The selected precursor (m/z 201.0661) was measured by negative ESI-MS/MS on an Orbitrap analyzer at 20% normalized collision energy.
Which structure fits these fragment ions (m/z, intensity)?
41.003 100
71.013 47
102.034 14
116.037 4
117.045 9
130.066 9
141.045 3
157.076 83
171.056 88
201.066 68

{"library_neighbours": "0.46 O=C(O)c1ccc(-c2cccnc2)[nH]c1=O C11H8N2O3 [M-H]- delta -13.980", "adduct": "[M-H]-", "formula": "C11H10N2O2", "fragments": "171.056 C10H7N2O-; 157.076 C10H9N2-; 41.003 C2HO-", "neutral_losses": "CH2O (formaldehyde) to 171.056; CO2 (carbon dioxide) to 157.076", "groups": "carboxylic acid, aniline nitrogen, nitrile, benzene ring", "smiles": "N#Cc1ccccc1N1CC(C(=O)O)C1"}
